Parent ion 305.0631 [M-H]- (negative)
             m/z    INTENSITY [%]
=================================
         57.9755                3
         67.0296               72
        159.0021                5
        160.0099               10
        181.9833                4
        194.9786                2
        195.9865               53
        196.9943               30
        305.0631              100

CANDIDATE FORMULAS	C7H14F3N4O4P (-0.3 ppm), C14H15ClN4S (-0.7 ppm), C8H16F2N2O6S (+2.2 ppm), C12H19O5PS (+4.2 ppm); 37 CHNOPSFCl formulas within 5 ppm
FORMULA	C14H15ClN4S
FRAGMENTS	196.9943 C8H6ClN2S-, 195.9865 C8H5ClN2S-, 160.0099 C8H4N2S-, 159.0021 C8H3N2S-, 67.0296 C3H3N2-
SMILES	Cc1cc(Cl)cc2sc(NCCCn3ccnc3)nc12
INSTRUMENT	Orbitrap ID-X, MSn scans merged into one pseudo-MS2
COLLISION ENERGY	stepped or merged NCE 20/40/45/60
